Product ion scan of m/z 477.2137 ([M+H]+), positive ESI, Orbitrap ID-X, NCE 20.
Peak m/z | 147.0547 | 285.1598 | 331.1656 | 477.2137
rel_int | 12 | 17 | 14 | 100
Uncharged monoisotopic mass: 476.2060
Give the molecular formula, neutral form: C26H28N4O5
Formula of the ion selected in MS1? C26H29N4O5+
Which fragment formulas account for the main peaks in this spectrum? 331.1656 C18H23N2O4+; 285.1598 C17H21N2O2+; 147.0547 C8H7N2O+
Enter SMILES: COC(=O)C(CC1(O)c2ccccc2N2C(=O)C(CC(C)C)NC21)n1cnc2ccccc2c1=O
